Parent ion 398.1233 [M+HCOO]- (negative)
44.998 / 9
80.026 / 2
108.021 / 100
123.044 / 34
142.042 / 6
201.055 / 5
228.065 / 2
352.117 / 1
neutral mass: 353.1263
candidate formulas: C13H24NO8P (+3.2 ppm), C20H19NO5 (-3.5 ppm), C16H15F4N5 (-3.6 ppm), C10H23ClF3N5OS (-3.7 ppm), C12H20FN3O8 (+4.7 ppm); 40 CHNOPSFCl formulas within 5 ppm
formula: C20H19NO5
smiles: COC(=O)c1ccc(C(=O)NCC#CCOc2ccccc2OC)cc1
instrument: Orbitrap ID-X, MSn scans merged into one pseudo-MS2
collision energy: merged NCE 15/20/40/60
